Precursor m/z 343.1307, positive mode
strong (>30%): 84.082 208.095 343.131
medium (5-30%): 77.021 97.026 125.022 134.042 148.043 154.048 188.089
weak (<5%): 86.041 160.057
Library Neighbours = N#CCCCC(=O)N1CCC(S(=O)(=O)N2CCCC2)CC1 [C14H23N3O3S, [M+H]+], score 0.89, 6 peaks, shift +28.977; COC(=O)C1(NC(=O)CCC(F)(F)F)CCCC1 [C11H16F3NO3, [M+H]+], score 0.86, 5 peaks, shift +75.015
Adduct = [M+H]+
Formula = C13H21F3N2O3S
Diagnostic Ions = 84.082 = tetrahydropyridinium (piperidine type)
Groups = amide; sulfonamide; piperidine; pyrrolidine; trifluoromethyl
Smiles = O=C(CCC(F)(F)F)N1CCC(S(=O)(=O)N2CCCC2)CC1
Instrument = Bruker timsTOF Pro 2
Collision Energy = stepped 20/40/60 eV
Ccs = 169.6
